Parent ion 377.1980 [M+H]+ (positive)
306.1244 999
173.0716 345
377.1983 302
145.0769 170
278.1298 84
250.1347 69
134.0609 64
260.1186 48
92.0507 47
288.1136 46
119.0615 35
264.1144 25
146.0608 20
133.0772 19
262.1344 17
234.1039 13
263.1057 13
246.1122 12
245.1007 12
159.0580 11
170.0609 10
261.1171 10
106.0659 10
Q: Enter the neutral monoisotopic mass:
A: 376.1899
Q: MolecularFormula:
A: C22H24N4O2
Q: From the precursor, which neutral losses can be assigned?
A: C4H9N (pyrrolidine) to 306.1244
Q: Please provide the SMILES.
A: Cc1cccc(NCc2cc(=O)n3cccc(C)c3n2)c1C(=O)N1CCCC1
Q: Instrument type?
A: Bruker timsTOF Pro 2
Q: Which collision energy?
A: 20/40/60 eV combined
Q: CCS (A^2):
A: 185.1
